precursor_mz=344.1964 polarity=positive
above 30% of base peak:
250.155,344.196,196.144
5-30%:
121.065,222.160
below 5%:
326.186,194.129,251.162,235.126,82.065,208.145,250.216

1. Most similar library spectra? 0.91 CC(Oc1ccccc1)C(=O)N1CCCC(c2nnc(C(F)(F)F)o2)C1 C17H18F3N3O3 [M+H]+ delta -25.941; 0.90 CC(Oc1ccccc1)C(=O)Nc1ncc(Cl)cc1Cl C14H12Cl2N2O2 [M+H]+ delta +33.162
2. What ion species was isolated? [M+H]+
3. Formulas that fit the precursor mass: C17H27F2N3S (-0.7 ppm), C15H29F3NO2P (+0.9 ppm), C19H25N3O3 (-1.4 ppm), C12H22FN9O2 (+3.1 ppm); 19 CHNOPSFCl formulas within 5 ppm
4. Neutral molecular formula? C19H25N3O3
5. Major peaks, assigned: 250.155 C13H20N3O2+; 196.144 C10H18N3O+; 121.065 C8H9O+
6. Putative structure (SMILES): CC(Oc1ccccc1)C(=O)N1CCC(c2nnc(C(C)C)o2)CC1
7. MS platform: Orbitrap ID-X
8. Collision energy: NCE 20%
